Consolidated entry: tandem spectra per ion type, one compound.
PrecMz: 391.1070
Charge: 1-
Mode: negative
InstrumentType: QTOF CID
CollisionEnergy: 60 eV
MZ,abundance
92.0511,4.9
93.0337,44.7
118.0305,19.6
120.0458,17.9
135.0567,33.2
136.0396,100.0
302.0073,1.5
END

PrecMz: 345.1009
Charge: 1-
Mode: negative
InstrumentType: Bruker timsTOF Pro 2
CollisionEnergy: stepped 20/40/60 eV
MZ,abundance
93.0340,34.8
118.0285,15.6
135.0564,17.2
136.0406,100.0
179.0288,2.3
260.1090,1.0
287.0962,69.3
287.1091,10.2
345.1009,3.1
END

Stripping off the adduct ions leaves 346.1088 from 391.1070 as [M+HCOO]-; 346.1082 from 345.1009 as [M-H]-.
formula: C18H19ClN2O3
fragments: from the [M+HCOO]- precursor, 136.0396 C7H6NO2-, 120.0458 C7H6NO-, 118.0305 C7H4NO-, 93.0337 C6H5O-, 92.0511 C6H6N-
smiles: NC(=O)c1ccc(OCC(=O)NCCCc2ccc(Cl)cc2)cc1
